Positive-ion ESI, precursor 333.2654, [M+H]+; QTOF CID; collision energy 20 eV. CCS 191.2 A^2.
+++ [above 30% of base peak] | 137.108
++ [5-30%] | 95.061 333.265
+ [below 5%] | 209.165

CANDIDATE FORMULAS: C19H32N4O (+1.5 ppm), C19H40S2 (+3.0 ppm), C16H36N4OS (-8.6 ppm); 9 CHNOPSFCl formulas within 10 ppm
FORMULA: C19H32N4O
SMILES: Cc1nn(C(C)C)cc1CNC1CCC(C(=O)N2CCCCC2)C1
